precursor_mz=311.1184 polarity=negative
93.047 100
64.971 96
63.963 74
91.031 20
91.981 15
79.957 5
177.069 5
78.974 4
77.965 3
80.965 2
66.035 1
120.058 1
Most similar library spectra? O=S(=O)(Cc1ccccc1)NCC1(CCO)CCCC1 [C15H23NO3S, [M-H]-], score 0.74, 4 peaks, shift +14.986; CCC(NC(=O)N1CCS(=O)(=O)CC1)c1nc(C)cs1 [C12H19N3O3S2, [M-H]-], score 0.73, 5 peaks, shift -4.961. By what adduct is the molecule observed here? [M-H]-. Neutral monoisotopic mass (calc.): 312.1256. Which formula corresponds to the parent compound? C13H20N4O3S. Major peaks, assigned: 93.047 C5H5N2-, 64.971 HO2S-, 63.963 O2S-. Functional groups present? amide, sulfonamide, pyridine, piperidine. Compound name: 2-{[(3-methylpiperidin-1-yl)sulfonyl]amino}-N-(pyridin-2-yl)acetamide. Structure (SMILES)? C1CCC(C)CN1S(=O)(=O)NCC(=O)Nc1ccccn1. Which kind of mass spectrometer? Bruker timsTOF Pro 2. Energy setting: 60 eV. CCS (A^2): 174.3.
